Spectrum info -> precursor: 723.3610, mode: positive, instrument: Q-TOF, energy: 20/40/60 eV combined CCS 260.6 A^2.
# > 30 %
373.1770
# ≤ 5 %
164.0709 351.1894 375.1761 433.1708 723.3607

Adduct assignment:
[2M+Na]+
Neutral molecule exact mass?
350.1855
Formula:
C19H22N6O
Precursor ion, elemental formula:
C38H44N12NaO2+
